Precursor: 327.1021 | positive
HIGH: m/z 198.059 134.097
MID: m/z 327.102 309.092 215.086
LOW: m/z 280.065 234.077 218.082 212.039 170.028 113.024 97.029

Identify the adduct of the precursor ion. [M+H]+. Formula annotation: C14H18N2O5S. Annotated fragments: 309.092 C14H17N2O4S+; 280.065 C13H14NO4S+; 215.086 C9H15N2O2S+; 198.059 C9H12NO2S+; 97.029 C5H5O2+. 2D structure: CCNS(=O)(=O)c1ccc(CNC(=O)C2(C(=O)O)CC2)cc1. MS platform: Bruker timsTOF Pro 2. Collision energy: 20 eV. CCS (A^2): 183.4.
